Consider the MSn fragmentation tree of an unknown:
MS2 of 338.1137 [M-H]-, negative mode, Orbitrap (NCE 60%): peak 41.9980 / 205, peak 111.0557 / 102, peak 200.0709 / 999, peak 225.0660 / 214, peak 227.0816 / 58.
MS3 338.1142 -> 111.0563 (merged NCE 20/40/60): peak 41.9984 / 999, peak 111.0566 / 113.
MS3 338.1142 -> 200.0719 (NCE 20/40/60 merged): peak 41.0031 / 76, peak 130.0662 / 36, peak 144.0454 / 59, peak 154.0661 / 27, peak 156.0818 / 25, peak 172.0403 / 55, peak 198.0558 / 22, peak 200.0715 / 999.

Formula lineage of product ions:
C18H16N3O4- -(C13H9NO3)-> C5H7N2O-
C18H16N3O4- -(C6H6N2O2)-> C12H10NO2-
Q: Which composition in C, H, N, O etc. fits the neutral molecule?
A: C18H17N3O4
Q: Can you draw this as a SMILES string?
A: Cc1noc(NC(=O)c2c(O)c3cccc4c3n(c2=O)CCC4)c1C
